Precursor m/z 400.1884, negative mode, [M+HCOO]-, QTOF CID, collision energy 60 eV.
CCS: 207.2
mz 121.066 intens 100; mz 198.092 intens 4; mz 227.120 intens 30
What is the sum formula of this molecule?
C20H25N3O3
Annotate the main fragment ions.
227.120 C14H15N2O-, 198.092 C13H12NO-, 121.066 C8H9O-
Rings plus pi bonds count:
10
Propose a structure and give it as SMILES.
Cc1cccc(Oc2cc(CNC(=O)N3CCC(C)(O)C3)ccn2)c1C
Which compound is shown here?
N-{[2-(2,3-dimethylphenoxy)pyridin-4-yl]methyl}-3-hydroxy-3-methylpyrrolidine-1-carboxamide
